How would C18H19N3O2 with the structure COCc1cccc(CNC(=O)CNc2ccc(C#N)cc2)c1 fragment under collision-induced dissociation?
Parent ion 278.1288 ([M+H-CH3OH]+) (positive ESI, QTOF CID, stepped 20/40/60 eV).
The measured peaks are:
- Dominant, >30%: 105.0702 [C8H9+] / 204.0814 / 205.0881 / 233.1078 [C16H13N2+]
- Intermediate, 5-30%: 77.0387 [C6H5+] / 79.0542 [C6H7+] / 103.0546 [C8H7+] / 125.0155 / 131.0608 [C8H7N2+] / 165.0702 / 176.0622 / 177.0700 / 178.0776 / 196.0888 / 217.0858 / 218.0853 [C15H10N2+] / 219.0917 [C15H11N2+] / 220.0981 [C15H12N2+] / 221.1054 [C15H13N2+] / 278.1290 [C17H16N3O+]
CCS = 156.2
